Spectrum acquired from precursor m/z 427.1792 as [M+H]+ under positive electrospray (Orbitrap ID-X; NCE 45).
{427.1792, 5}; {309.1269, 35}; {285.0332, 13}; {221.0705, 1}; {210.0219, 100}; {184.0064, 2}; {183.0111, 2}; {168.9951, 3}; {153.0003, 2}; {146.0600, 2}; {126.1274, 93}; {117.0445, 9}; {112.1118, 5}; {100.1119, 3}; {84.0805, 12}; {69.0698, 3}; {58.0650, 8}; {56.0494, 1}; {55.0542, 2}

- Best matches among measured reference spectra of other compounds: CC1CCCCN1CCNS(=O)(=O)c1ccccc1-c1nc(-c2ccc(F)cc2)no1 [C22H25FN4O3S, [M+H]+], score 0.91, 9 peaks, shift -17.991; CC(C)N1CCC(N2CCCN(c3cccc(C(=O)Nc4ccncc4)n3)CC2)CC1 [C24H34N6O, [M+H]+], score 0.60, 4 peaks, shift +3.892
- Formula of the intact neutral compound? C22H26N4O3S
- Formula, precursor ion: C22H27N4O3S+
- Fragment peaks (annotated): 126.1274 C8H16N+, 117.0445 C7H5N2+, 84.0805 C5H10N+
- Substructure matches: tertiary amine; sulfonamide; benzene ring; piperidine
- What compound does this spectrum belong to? N-[2-(4-METHYLPIPERIDIN-1-YL)ETHYL]-2-(3-PHENYL-1,2,4-OXADIAZOL-5-YL)BENZENE-1-SULFONAMIDE
- SMILES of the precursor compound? CC1CCN(CCNS(=O)(=O)c2ccccc2-c2nc(-c3ccccc3)no2)CC1
